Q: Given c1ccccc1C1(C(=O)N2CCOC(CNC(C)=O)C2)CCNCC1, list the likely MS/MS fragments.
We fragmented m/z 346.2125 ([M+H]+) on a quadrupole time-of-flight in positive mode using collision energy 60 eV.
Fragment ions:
mz: [72.0812, 74.0601, 80.0481, 82.0654, 88.0757, 91.0543, 100.0757, 103.0548, 105.0320, 105.0699, 115.0554, 116.0614, 117.1025, 127.0543, 128.0623, 129.0696, 131.0857, 159.1130, 160.1121, 170.0957]
intensity: [11, 11, 8, 16, 10, 75, 100, 22, 3, 33, 2, 6, 23, 2, 3, 7, 51, 7, 11, 6]
